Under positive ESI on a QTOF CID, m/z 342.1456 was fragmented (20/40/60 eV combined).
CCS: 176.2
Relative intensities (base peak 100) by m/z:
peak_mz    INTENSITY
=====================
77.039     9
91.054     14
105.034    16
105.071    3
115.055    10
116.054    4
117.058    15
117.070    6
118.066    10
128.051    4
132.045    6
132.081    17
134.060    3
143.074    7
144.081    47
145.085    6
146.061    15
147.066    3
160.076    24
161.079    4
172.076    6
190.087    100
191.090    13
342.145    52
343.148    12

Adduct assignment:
[M+H]+
Which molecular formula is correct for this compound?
C18H19N3O4
Name:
2-(morpholin-4-yl)-N-[(2-nitrophenyl)methyl]benzamide
Molecular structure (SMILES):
O=C(NCc1ccccc1[N+](=O)[O-])c1ccccc1N1CCOCC1
